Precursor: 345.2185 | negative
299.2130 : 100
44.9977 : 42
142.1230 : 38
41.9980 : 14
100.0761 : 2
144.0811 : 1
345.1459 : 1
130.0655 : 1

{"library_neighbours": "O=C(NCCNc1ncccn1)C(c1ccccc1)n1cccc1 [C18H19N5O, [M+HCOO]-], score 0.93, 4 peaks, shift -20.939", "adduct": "[M+HCOO]-", "candidate_formulas": "C19H28N2O (+0.4 ppm), C16H29FN2O2 (-3.4 ppm), C14H28F4N2 (+4.8 ppm); 4 CHNOPSFCl formulas within 5 ppm", "formula": "C19H28N2O", "smiles": "CCCC(CCC)C(=O)NCCc1c[nH]c2ccc(C)cc12", "instrument": "Orbitrap ID-X", "collision_energy": "NCE 15/20/60 merged"}
